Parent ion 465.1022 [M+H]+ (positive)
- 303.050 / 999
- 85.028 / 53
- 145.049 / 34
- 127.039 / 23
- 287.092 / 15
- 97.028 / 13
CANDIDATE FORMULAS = C21H25ClF3O2PS (-0.9 ppm), C21H20O12 (-1.2 ppm), C16H22F5N2O4PS (-1.9 ppm), C33H17ClO (-4.0 ppm), C20H18ClF5N2O3 (+5.0 ppm); 207 CHNOPSFCl formulas within 5 ppm
FORMULA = C21H20O12
RDBE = 12
SMILES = O=c1c(OC2OC(CO)C(O)C(O)C2O)c(-c2ccc(O)c(O)c2)oc2cc(O)cc(O)c12
REPORTED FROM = Hypericum perforatum, Malus pumila, among others
INSTRUMENT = Orbitrap ID-X
COLLISION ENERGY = NCE 20%
